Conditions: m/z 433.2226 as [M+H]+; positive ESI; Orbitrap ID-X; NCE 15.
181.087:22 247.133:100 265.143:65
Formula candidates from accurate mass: C20H37ClN4S2 (+1.2 ppm), C24H32O7 (+1.2 ppm), C14H30F2N6O7 (+2.1 ppm), C14H33FN6O6S (-3.0 ppm), C13H25F5N10O (+4.7 ppm); 66 CHNOPSFCl formulas within 5 ppm
What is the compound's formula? C24H32O7
Exam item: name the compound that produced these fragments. (2R,3R,4R,5R)-3,4-dimethyl-2,5-bis(3,4,5-trimethoxyphenyl)oxolane
SMILES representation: COc1cc(C2OC(c3cc(OC)c(OC)c(OC)c3)C(C)C2C)cc(OC)c1OC
Taxonomic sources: Virola surinamensis, Piper solmsianum, Beilschmiedia tsangii and 1 more
